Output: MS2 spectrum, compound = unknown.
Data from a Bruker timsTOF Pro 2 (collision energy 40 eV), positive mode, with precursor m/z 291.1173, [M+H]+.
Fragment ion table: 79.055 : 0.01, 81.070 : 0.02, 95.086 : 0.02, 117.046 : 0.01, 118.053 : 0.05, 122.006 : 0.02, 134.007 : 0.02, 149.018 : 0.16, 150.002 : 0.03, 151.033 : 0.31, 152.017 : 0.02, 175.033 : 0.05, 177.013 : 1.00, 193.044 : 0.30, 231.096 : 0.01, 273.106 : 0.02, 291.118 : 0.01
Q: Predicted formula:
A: C15H18N2O2S
Q: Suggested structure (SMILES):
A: O=C(CC1(O)CCCCC1)Nc1ccc2sncc2c1
